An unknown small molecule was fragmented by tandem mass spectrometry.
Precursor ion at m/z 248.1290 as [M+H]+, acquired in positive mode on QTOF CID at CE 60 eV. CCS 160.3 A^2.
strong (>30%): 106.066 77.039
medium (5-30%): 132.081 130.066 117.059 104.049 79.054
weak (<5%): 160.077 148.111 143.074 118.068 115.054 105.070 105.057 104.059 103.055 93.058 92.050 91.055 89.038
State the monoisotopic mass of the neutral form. 247.1208. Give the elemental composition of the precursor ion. C14H18NO3+. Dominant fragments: 132.081 C9H10N+, 130.066 C9H8N+, 117.059 C8H7N+, 106.066 C7H8N+, 104.049 C7H6N+, 91.055 C7H7+, 79.054 C6H7+, 77.039 C6H5+. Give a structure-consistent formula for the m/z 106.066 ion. C7H8N+. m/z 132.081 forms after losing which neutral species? C5H8O3. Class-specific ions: 91.055 = benzyl/tropylium; 77.039 = phenyl. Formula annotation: C14H17NO3. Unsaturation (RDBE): 7. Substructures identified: carboxylic acid; lactam; benzene ring. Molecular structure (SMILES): CC(C)c1ccc(N2CC(C(=O)O)CC2=O)cc1.
